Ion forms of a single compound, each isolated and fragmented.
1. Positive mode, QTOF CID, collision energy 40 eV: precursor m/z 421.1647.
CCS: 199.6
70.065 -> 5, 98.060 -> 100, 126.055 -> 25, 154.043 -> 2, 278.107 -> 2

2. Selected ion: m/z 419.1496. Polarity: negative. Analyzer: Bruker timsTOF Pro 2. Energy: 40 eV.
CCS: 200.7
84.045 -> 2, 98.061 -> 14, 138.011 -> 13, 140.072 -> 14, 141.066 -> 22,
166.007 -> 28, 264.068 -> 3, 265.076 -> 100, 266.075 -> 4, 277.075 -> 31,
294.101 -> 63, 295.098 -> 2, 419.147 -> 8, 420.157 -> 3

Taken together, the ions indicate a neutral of 420.1574 from 421.1647 as [M+H]+, 420.1569 from 419.1496 as [M-H]-.
{"formula": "C20H25ClN4O4", "fragments": "from the [M-H]- precursor, 294.101 C14H17ClN3O2-, 277.075 C14H14ClN2O2-, 166.007 C8H5ClNO-, 141.066 C6H9N2O2-, 140.072 C7H10NO2-", "smiles": "O=C(CN1CCCC1=O)NCC(NC(=O)CN1CCCC1=O)c1ccc(Cl)cc1"}
